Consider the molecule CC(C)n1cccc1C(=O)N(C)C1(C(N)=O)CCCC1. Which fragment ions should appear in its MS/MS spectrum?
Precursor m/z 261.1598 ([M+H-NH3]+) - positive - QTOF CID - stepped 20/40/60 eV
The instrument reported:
strong (>30%): 94.029 [C5H4NO+] 136.076 [C8H10NO+]
medium (5-30%): 233.165 [C14H21N2O+]
weak (<5%): 66.034 [C4H4N+] 261.160 [C15H21N2O2+]
